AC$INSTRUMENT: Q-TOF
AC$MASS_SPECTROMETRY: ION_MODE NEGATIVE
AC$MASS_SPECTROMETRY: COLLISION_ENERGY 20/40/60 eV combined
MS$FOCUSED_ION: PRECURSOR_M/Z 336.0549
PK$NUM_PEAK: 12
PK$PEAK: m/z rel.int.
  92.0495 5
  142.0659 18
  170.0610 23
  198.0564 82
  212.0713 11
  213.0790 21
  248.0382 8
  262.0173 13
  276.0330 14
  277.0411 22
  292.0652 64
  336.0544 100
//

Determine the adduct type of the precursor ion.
[M-H]-
Formula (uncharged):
C15H15NO6S
Functional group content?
carboxylic acid, methoxy, aniline nitrogen, sulfonamide, benzene ring
Resolved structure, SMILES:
COc1ccc(S(=O)(=O)Nc2ccccc2C(=O)O)cc1OC
So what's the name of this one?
2-(3,4-dimethoxybenzenesulfonamido)benzoic acid
